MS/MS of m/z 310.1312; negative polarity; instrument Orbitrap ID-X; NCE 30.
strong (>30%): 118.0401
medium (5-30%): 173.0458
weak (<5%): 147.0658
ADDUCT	[M-H]-
FORMULA	C16H17N5O2
SMILES	COc1ccc(CNC(=O)NCc2nnc3ccccn23)cc1
NAME	1-(4-methoxybenzyl)-3-([1,2,4]triazolo[4,3-a]pyridin-3-ylmethyl)urea
